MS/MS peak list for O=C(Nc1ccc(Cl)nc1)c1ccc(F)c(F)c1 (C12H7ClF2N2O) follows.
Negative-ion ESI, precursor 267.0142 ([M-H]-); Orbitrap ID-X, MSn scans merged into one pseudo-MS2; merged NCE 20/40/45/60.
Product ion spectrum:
small peaks [up to 5%]: 127.0062 [C5H4ClN2-]
mid-size peaks [5 to 30%]: 117.0092 [C6HN2O-]; 152.9860 [C6H2ClN2O-]
big peaks [over 30%]: 65.9984; 73.0082 [C6H-]; 93.0144 [C6H2F-]; 113.0206 [C6H3F2-]; 267.0132 [C12H6ClF2N2O-]
